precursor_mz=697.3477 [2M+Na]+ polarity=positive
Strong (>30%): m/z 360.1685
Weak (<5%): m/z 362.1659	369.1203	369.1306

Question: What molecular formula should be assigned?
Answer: C20H23N3O2
Question: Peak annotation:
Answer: 360.1685 C20H23N3NaO2+
Question: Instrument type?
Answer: Bruker timsTOF Pro 2
Question: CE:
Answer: 60 eV
Question: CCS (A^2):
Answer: 256.5
